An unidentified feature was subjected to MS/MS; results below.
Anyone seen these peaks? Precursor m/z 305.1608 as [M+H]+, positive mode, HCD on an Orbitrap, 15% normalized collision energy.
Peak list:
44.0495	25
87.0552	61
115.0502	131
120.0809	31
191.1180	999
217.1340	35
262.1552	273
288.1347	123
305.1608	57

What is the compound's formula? C15H20N4O3. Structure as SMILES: Cc1ccc(N2CCC(NC(=O)C(C)NC(N)=O)C2=O)cc1.
